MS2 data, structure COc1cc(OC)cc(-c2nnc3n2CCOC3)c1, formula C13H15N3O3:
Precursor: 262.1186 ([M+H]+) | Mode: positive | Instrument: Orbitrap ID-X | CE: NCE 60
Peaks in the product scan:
S > 30 % at m/z 164.0706	204.0767 [C10H10N3O2+].
M 5–30 % at m/z 190.0862.
W ≤ 5 % at m/z 149.0471	122.0362 [C7H6O2+]	219.1003	55.0291	121.0521	155.0701	174.0664 [C9H8N3O+]	178.0611	95.0490 [C6H7O+].
